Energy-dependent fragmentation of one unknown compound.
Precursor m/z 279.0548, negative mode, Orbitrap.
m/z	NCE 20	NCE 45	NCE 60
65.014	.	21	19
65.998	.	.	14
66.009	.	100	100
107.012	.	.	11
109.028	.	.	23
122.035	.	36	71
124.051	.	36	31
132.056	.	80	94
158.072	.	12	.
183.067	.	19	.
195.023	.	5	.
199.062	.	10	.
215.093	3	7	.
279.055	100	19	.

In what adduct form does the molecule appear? [M-H]-. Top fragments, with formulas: 124.051 C5H6N3O-; 122.035 C5H4N3O-; 109.028 C4H3N3O-; 107.012 C4HN3O-; 65.014 C3HN2-. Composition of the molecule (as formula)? C11H12N4O3S. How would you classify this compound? Benzene and substituted derivatives / Benzenesulfonamides. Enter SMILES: COc1cc(NS(=O)(=O)c2ccc(N)cc2)ncn1. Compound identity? sulfamonomethoxine.
